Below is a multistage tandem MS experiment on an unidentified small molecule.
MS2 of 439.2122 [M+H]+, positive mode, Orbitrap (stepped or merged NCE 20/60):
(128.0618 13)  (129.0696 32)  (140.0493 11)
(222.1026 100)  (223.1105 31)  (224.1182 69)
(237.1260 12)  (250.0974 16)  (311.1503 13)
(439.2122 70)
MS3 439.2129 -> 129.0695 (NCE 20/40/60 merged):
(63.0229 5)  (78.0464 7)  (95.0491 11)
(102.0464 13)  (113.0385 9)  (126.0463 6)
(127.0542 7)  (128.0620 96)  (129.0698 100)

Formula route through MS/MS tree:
C27H27N4O2+ -(C17H18N4O2)-> C10H9+
formula: C27H26N4O2
smiles: c1(C)nn(C)c2nc(-c3ccccc3)cc(C(=O)N3CCOC4(CCc5ccccc54)C3)c12
